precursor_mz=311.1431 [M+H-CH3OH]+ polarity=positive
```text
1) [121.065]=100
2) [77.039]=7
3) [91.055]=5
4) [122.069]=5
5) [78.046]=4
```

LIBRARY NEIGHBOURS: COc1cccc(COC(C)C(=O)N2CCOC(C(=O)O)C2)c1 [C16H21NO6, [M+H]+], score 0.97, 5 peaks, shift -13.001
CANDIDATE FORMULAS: C17H22N6S (-1.8 ppm), C16H26N2O4S (+2.1 ppm), C14H28F2N2OS2 (+2.7 ppm), C9H21ClF2N10 (+3.8 ppm); 56 CHNOPSFCl formulas within 10 ppm
FORMULA: C16H26N2O4S
FRAGMENTS: 121.065 C8H9O+, 91.055 C7H7+, 78.046 C6H6+, 77.039 C6H5+
SMILES: COCCS(=O)(=O)N1CCCN(Cc2ccc(OC)cc2)CC1
INSTRUMENT: Bruker timsTOF Pro 2
COLLISION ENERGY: stepped 20/40/60 eV
CCS: 168.9
